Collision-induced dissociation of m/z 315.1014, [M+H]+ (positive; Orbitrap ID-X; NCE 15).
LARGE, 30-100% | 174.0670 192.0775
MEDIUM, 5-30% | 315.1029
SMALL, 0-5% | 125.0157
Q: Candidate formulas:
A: C16H15ClN4O (+2.2 ppm), C14H20ClN2O2P (-3.1 ppm), C11H23O6PS (-3.7 ppm), C10H16F2N2O7 (+5.0 ppm); 33 CHNOPSFCl formulas within 5 ppm
Q: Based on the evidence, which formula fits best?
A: C16H15ClN4O
Q: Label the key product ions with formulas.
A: 174.0670 C9H8N3O+
Q: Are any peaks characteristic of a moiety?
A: 125.0157 = chlorobenzyl
Q: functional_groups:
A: amide; benzene ring; pyrazole; pyrimidine; aryl chloride
Q: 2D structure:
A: c1cc(CNC(=O)c2cnn3c(C)cc(C)nc23)ccc1Cl
